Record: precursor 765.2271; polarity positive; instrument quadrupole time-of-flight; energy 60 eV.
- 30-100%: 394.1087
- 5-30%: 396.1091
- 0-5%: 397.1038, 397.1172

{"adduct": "[2M+Na]+", "neutral_mass": "371.1191", "formula": "C20H21NO4S"}
